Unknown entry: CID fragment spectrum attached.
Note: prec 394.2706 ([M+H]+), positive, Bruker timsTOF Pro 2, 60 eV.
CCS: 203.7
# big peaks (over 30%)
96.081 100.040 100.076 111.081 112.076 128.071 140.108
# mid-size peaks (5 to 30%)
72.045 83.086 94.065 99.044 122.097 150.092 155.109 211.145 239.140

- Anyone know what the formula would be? C21H35N3O4
- Structure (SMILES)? CCCC1CC1C(=O)N1CCOC2(CCN(C(=O)CCC(=O)NCC)CC2)C1
